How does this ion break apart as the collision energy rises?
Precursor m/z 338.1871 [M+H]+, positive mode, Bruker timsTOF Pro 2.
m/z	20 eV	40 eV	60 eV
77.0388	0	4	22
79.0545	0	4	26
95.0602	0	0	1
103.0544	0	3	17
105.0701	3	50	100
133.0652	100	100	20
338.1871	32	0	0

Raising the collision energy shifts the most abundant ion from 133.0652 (C9H9O+) to 105.0701 (C8H9+).
1. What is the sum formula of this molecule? C20H23N3O2
2. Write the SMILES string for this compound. C(=O)(Nc1cccnc1)C1CCN(C(=O)c2cccc(C)c2C)CC1
